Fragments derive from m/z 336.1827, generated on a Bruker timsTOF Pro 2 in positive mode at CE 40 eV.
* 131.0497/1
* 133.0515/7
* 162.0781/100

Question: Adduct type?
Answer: [M+H]+
Question: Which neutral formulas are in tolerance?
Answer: C11H23ClFN9 (+1.6 ppm), C19H21N5O (+2.4 ppm), C10H24F3N5O4 (-7.8 ppm); 26 CHNOPSFCl formulas within 10 ppm
Question: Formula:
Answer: C19H21N5O
Question: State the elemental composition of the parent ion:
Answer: C19H22N5O+
Question: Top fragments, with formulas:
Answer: 162.0781 C7H8N5+; 133.0515 C6H5N4+
Question: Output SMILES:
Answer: CCOc1ccccc1C1=CCN(c2ncnc3c2cnn3C)CC1
